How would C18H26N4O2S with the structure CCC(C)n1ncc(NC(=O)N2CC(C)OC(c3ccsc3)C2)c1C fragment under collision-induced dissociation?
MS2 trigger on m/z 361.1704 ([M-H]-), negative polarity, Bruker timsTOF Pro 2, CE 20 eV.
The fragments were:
[361.170,1.000] [C18H25N4O2S-] [182.065,0.983] [C9H12NOS-] [148.077,0.023] [138.039,0.520] [C7H8NS-] [136.023,0.021] [C7H6NS-] [125.007,0.109] [C6H5OS-] [111.027,0.026] [C6H7S-] [110.992,0.045] [C5H3OS-] [98.061,0.022] [C5H8NO-]
Ion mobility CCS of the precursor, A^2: 198.6
